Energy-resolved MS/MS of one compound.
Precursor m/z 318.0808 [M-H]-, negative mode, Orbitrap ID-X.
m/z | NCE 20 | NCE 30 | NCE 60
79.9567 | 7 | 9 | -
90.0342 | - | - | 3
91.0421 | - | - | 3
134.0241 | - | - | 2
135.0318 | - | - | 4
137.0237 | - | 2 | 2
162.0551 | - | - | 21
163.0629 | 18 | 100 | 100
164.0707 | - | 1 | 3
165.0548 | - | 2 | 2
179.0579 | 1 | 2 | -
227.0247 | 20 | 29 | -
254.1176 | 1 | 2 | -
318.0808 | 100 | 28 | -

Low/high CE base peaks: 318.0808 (C16H16NO4S-) / 163.0629 (C9H9NO2-).
Can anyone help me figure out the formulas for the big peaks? 227.0247 C9H9NO4S-, 163.0629 C9H9NO2-, 162.0551 C9H8NO2-. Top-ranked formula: C16H17NO4S. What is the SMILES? CCOC(=O)c1cccc(NS(=O)(=O)Cc2ccccc2)c1.
